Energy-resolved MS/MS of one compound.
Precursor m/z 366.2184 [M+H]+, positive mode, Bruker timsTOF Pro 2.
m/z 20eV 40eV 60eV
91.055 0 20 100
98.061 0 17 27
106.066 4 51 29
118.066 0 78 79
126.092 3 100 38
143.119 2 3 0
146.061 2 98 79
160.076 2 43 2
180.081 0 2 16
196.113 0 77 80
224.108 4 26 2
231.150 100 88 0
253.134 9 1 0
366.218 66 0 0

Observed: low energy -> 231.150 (C14H19N2O+) base peak; high energy -> 91.055 (C7H7+) base peak.
Fragments: 231.150 C14H19N2O+, 224.108 C15H14NO+, 196.113 C14H14N+, 180.081 C13H10N+, 160.076 C10H10NO+, 146.061 C9H8NO+, 126.092 C7H12NO+, 118.066 C8H8N+
Formula: C22H27N3O2
Smiles: N(CCC(=O)N1CCCC1)C(C(=O)Nc1ccc(C)cc1)c1ccccc1
